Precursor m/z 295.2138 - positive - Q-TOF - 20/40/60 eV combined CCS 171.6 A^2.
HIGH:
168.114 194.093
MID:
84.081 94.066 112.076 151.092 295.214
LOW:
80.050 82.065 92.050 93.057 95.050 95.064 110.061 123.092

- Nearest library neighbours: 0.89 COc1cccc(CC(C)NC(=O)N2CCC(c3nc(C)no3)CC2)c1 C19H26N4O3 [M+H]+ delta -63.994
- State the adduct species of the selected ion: [M+H]+
- Formulas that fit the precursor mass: C12H27FN4O3 (-0.7 ppm), C15H26N4O2 (+3.2 ppm), C8H23FN10O (+8.5 ppm); 10 CHNOPSFCl formulas within 10 ppm
- Write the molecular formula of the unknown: C15H26N4O2
- Substructure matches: urea, piperidine
- Record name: N-(2-ethylbutyl)-4-(3-methyl-1,2,4-oxadiazol-5-yl)piperidine-1-carboxamide
- Propose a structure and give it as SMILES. CCC(CC)CNC(=O)N1CCC(c2nc(C)no2)CC1
